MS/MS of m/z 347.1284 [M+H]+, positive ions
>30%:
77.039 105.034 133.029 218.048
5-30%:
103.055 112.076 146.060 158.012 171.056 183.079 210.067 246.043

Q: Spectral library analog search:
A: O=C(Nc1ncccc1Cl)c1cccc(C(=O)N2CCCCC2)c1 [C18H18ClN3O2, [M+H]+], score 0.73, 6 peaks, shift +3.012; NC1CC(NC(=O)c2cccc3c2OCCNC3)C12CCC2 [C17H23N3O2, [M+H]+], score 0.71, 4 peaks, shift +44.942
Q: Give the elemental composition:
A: C17H19ClN4O2
Q: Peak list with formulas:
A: 218.048 C11H9ClN3+, 133.029 C8H5O2+, 105.034 C7H5O+
Q: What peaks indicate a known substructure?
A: 105.034 = benzoyl, 77.039 = phenyl
Q: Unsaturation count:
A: 10
Q: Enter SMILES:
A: Cn1cc(Cl)c(NC(=O)c2cccc(C(=O)N3CCCCC3)c2)n1
Q: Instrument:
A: Bruker timsTOF Pro 2
Q: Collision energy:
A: 60 eV
